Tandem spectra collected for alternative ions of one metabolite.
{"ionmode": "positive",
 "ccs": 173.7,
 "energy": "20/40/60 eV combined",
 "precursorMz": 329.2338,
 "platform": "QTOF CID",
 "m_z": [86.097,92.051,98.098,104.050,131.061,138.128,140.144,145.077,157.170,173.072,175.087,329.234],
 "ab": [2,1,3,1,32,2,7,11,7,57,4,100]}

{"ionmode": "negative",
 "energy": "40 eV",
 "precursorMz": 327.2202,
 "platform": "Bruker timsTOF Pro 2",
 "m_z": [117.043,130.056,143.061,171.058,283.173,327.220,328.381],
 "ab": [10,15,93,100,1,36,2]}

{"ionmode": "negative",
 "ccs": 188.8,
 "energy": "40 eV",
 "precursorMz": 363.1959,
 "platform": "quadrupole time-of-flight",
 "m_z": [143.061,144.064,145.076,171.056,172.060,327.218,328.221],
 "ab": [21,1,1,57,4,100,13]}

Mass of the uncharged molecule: 328.2265 from 329.2338 as [M+H]+, 328.2275 from 327.2202 as [M-H]-, 328.2265 from 363.1959 as [M+Cl]-.
{"formula": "C19H28N4O", "fragments": "from the [M-H]- precursor, 171.058 C10H7N2O-; 143.061 C9H7N2-; 130.056 C8H6N2-", "smiles": "CC(C)N1CCCC(CNC(=O)CCc2nc3ccccc3[nH]2)C1"}
